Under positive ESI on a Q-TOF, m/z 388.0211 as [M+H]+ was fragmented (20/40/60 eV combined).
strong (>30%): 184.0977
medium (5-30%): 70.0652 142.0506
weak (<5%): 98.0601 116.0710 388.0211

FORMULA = C15H18BrNO4S
NAME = 1-[4-(4-bromobenzenesulfinyl)butanoyl]pyrrolidine-3-carboxylic acid
SMILES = O=C(O)C1CCN(C(=O)CCCS(=O)c2ccc(Br)cc2)C1
